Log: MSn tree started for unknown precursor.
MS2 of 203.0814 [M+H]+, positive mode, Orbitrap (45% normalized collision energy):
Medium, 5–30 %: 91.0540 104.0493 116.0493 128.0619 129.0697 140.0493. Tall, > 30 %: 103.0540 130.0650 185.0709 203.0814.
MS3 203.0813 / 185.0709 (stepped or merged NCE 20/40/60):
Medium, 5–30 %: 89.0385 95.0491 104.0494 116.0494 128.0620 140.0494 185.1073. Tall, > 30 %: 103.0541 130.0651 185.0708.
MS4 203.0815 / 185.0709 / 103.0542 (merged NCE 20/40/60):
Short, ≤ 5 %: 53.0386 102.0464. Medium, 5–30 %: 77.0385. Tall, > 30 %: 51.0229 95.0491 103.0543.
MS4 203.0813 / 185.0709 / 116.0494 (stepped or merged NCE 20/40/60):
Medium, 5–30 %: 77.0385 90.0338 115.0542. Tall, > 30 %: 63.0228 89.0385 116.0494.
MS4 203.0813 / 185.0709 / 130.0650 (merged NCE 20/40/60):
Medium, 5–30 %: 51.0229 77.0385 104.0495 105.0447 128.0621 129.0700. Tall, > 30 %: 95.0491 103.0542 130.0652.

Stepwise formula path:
C11H11N2O2+, minus H2O gives C11H9N2O+, minus C2HNO gives C9H8N+
Molecular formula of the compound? C11H10N2O2. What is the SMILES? O=C(O)c1[nH]nc(-c2ccccc2)c1C. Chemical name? 4-methyl-3-phenyl-1H-pyrazole-5-carboxylic acid.
